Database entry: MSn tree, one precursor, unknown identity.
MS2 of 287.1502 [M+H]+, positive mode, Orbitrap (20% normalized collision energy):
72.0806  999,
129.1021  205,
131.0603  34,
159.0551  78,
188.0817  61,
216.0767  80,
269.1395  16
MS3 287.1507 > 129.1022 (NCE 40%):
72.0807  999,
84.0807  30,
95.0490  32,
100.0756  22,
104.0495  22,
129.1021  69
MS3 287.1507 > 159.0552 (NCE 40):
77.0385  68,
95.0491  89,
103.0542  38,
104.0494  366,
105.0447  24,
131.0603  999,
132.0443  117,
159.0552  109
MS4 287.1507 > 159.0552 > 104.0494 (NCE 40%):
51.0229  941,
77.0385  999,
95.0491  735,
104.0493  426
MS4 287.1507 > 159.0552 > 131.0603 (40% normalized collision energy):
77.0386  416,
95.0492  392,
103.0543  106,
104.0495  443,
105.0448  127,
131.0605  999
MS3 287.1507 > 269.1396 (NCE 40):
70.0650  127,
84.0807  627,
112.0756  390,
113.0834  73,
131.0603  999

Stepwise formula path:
C15H19N4O2+ -(C9H6N2O)-> C6H13N2O+
C15H19N4O2+ -(C6H12N2O)-> C9H7N2O+ -(C2HNO)-> C7H6N+
C15H19N4O2+ -(C6H12N2O)-> C9H7N2O+ -(CO)-> C8H7N2+
C15H19N4O2+ -(H2O)-> C15H17N4O+
Anyone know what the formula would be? C15H18N4O2. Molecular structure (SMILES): C(NC(=O)Cc1ccc2[nH]ncc2c1)C(=O)N1CCCC1.
